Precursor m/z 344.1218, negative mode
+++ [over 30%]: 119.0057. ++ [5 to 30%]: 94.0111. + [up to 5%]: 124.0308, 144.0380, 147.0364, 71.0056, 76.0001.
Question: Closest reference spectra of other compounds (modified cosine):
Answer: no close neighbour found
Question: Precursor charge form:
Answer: [M-H]-
Question: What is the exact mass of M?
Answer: 345.1289
Question: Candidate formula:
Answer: C18H17F2N3O2
Question: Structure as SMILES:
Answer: Cc1ccc2c(C(=O)NC(C)c3noc(C(F)F)n3)c(C)ccc2c1
Question: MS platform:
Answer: Bruker timsTOF Pro 2
Question: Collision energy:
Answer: 40 eV
Question: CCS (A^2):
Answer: 184.8
